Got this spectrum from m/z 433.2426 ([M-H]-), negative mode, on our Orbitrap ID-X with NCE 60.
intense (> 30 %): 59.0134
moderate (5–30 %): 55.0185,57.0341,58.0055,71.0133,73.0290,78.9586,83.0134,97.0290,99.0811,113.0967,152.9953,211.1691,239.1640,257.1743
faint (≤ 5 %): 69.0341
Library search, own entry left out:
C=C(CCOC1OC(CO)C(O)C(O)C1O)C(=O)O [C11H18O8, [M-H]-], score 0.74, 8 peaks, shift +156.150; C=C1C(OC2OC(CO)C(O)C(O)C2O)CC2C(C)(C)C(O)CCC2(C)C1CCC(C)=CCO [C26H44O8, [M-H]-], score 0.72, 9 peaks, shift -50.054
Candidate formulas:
C13H30F4N10O2 (+2.2 ppm), C21H38O9 (-3.9 ppm), C16H35N8O4P (-4.6 ppm); 44 CHNOPSFCl formulas within 5 ppm
Formula:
C21H38O9
Which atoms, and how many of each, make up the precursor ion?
C21H37O9-
Any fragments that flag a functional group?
59.0134 = acetate or sugar cross-ring ion
How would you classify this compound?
Fatty acyl glycosides
Substructure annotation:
carboxylic acid; ketone; alcohol; methoxy; glycoside
Inferred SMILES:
COCC1OC(OC(CCCCCC(C)=O)CCCCCC(=O)O)C(O)C(O)C1O
